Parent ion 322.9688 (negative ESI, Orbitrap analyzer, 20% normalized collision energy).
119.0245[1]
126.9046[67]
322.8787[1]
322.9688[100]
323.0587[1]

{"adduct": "[M-H]-", "neutral_mass": "323.9760", "formula": "C12H9IN2O", "fragments": "126.9046 I-", "diagnostic_ions": "126.9046 = iodide", "name": "3-iodo-N-(pyridin-3-yl)benzamide", "smiles": "N(C(=O)c1cccc(I)c1)c1cccnc1"}
